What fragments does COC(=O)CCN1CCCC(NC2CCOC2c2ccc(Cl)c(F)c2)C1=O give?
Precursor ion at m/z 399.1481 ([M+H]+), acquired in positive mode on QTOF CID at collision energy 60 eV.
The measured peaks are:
picco 70.065 int. 11 C4H8N+
picco 82.065 int. 23 C5H8N+
picco 99.092 int. 6 C5H11N2+
picco 133.045 int. 7 C9H6F+
picco 134.053 int. 10 C9H7F+
picco 143.006 int. 100 C7H5ClF+
picco 146.053 int. 10 C10H7F+
picco 156.102 int. 16 C8H14NO2+
picco 156.986 int. 12 C7H3ClFO+
picco 162.071 int. 6 C10H9FN+
picco 185.040 int. 5
CCS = 190.7
